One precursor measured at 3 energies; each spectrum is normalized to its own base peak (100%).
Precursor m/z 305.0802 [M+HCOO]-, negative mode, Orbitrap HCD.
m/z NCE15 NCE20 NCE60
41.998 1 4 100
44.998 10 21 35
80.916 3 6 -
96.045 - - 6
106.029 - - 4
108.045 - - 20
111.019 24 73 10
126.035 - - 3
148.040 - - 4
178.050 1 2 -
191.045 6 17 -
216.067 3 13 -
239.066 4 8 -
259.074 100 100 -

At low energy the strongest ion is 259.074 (C10H12FN2O5-), but at high energy 41.998 (CNO-) outgrows it.
Fragments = 259.074 C10H12FN2O5-, 111.019 C4H3N2O2-, 41.998 CNO-
Formula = C10H13FN2O5
Class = Pyrimidine nucleosides / Pyrimidine 2-deoxyribonucleosides
Smiles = C1(CO)OC(n2ccc(=O)[nH]c2=O)C(C)(F)C1O
